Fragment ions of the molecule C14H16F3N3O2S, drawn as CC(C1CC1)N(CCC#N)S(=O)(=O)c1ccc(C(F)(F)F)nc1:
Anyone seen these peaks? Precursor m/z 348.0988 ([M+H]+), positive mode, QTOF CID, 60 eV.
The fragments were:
Ion m/z = 96.025 101.020 126.015 127.023 128.031 144.026 146.022 147.029 155.041 156.050
int = 107 24 190 242 33 44 999 736 52 41
Ion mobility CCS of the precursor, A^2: 168.1
